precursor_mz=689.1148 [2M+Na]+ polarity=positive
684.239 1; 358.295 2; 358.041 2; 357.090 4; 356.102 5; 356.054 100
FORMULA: C12H16FN3O3S2
RDBE: 6
INSTRUMENT: Bruker timsTOF Pro 2
COLLISION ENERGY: stepped 20/40/60 eV
